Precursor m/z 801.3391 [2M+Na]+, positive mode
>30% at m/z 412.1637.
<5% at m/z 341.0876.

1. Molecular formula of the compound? C23H23N3O3
2. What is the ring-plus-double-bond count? 14
3. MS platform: Bruker timsTOF Pro 2
4. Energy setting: 60 eV
5. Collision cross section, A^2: 287.5
